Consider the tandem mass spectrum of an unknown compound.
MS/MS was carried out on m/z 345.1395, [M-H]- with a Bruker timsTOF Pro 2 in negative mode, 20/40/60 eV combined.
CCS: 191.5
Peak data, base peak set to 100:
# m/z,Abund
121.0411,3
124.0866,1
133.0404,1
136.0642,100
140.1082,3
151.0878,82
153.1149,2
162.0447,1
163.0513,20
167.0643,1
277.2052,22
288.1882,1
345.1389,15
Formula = C17H22N4O2S
Smiles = CCc1nc(OC)ccc1NC(=O)N1CCC(c2nc(C)cs2)C1
Name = N-(2-ethyl-6-methoxypyridin-3-yl)-3-(4-methyl-1,3-thiazol-2-yl)pyrrolidine-1-carboxamide
